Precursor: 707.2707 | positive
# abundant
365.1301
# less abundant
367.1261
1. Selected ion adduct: [2M+Na]+
2. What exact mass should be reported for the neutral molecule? 342.1402
3. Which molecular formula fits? C19H22N2O2S
4. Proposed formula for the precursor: C38H44N4NaO4S2+
5. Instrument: Bruker timsTOF Pro 2
6. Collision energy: stepped 20/40/60 eV
7. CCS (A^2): 252.4
